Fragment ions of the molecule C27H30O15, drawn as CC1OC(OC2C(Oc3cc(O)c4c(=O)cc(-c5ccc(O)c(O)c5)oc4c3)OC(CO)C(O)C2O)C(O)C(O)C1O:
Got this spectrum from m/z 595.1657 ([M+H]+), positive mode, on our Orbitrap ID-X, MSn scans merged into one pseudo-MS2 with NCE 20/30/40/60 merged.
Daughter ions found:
43.0179; 4 "C2H3O+",
67.0178; 6 "C4H3O+",
68.9970; 6 "C3HO2+",
89.0385; 3,
117.0334; 3 "C8H5O+",
135.0440; 9 "C8H7O2+",
137.0233; 3 "C7H5O3+",
153.0181; 24 "C7H5O4+",
161.0233; 3 "C9H5O3+",
241.0496; 3 "C14H9O4+",
287.0551; 100 "C15H11O6+"
